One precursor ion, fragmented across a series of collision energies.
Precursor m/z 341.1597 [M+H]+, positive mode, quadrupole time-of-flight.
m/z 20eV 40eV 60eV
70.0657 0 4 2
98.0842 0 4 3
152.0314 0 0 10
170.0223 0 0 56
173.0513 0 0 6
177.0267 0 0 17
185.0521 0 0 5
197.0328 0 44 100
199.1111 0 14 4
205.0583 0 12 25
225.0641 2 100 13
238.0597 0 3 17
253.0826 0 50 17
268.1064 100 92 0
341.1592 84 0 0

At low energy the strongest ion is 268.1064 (C13H13F3N3+), but at high energy 197.0328 (C9H4F3N2+) outgrows it.
Question: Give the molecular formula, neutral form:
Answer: C16H19F3N4O
Question: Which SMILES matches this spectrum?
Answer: C(F)(F)(F)c1cc(C#N)ccc1N1CCN(CC(=O)NCC)CC1
